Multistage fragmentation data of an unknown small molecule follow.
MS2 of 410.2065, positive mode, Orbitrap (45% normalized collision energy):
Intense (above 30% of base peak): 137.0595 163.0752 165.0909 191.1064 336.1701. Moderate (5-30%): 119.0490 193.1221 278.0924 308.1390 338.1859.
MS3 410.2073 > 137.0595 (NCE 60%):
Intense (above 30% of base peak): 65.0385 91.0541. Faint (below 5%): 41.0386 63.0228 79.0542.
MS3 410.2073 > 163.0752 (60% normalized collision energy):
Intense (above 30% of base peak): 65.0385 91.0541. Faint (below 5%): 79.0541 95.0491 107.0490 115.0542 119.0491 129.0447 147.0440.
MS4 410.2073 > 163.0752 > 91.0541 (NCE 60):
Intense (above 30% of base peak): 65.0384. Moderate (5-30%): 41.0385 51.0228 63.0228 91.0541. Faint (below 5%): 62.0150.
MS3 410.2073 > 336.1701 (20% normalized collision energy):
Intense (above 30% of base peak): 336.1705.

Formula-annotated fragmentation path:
C23H28N3O4+ -(C15H19N3O2)-> C8H9O2+
C23H28N3O4+ -(C13H17N3O2)-> C10H11O2+ -(C3H4O2)-> C7H7+
C23H28N3O4+ -(C3H6O2)-> C20H22N3O2+
adduct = [M+H]+
formula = C23H27N3O4
smiles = CCOC(=O)c1nc(NCCc2ccc(OCC)c(OCC)c2)c2ccccc2n1
